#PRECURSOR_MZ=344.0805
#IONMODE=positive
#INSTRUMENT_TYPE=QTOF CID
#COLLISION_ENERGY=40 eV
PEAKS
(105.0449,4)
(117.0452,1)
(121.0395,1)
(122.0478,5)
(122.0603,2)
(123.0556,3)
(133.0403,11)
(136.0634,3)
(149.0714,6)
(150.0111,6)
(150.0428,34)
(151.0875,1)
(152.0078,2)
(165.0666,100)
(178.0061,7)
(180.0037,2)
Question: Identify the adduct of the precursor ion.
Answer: [M+H]+
Question: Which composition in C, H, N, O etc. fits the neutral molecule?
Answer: C17H14ClN3O3
Question: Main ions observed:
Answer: 178.0061 C9H5ClNO+; 165.0666 C8H9N2O2+; 133.0403 C7H5N2O+
Question: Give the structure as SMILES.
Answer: COc1ccc(NC(=O)c2cc(-c3cccc(Cl)c3)no2)c(C)n1
